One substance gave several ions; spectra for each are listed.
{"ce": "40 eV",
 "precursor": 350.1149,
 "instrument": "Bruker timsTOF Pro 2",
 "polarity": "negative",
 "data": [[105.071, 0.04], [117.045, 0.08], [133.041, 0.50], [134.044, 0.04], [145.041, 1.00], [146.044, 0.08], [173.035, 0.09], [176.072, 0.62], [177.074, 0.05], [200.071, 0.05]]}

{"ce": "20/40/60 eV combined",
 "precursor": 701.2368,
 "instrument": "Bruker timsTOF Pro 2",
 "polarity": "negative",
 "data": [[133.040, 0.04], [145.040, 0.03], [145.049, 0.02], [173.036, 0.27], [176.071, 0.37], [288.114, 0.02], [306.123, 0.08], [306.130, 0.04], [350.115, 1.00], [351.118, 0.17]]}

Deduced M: 351.1222 from 350.1149 as [M-H]-; 351.1220 from 701.2368 as [2M-H]-.
1. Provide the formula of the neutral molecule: C19H17N3O4
2. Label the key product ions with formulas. from the [M-H]- precursor, 176.072 C10H10NO2-; 173.035 C9H5N2O2-; 145.041 C8H5N2O-; 133.041 C7H5N2O-; 117.045 C7H5N2-
3. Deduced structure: c1ccc2[nH]c(=O)n(CC(=O)N3Cc4ccccc4CC3C(=O)O)c2c1
